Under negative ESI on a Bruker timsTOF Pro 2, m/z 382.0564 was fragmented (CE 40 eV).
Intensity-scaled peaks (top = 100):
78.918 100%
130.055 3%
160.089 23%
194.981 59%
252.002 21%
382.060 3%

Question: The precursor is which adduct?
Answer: [M-H]-
Question: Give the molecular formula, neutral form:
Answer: C19H18BrN3O
Question: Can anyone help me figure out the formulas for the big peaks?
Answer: 160.089 C9H10N3-, 130.055 C8H6N2-, 78.918 Br-
Question: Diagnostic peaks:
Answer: 78.918 = bromide
Question: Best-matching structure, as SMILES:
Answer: CN(Cc1nc2ccccc2[nH]1)C(=O)C1(c2ccc(Br)cc2)CC1
